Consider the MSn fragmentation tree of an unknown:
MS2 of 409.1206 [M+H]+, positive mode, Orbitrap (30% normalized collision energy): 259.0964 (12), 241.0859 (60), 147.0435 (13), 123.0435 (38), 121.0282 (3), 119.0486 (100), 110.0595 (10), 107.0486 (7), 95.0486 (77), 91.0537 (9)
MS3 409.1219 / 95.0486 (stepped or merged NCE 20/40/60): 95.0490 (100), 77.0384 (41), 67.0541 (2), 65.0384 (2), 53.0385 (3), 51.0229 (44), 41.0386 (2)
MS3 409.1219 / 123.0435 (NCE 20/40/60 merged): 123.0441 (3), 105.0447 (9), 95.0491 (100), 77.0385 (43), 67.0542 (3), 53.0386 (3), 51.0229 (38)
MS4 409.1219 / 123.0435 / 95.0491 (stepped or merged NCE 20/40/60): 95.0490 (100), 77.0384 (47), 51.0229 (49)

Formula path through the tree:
C22H21N2O4S+, minus C16H14N2O3S gives C6H7O+
C22H21N2O4S+, minus C15H14N2O2S gives C7H7O2+, minus CO gives C6H7O+
Formula: C22H20N2O4S
Name: N-[(2-hydroxyphenyl)carbamothioyl]-2-(2-phenoxyethoxy)benzamide
Smiles: O=C(NC(=S)Nc1ccccc1O)c1ccccc1OCCOc1ccccc1
